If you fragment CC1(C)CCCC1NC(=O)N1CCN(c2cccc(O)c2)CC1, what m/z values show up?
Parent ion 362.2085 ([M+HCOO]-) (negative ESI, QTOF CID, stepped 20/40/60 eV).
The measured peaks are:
[m/z: 316.203, y: 100 / m/z: 177.103, y: 72 / m/z: 120.046, y: 22 / m/z: 107.038, y: 6 / m/z: 108.047, y: 5 / m/z: 317.202, y: 3 / m/z: 122.061, y: 2 / m/z: 94.037, y: 2 / m/z: 106.044, y: 2]
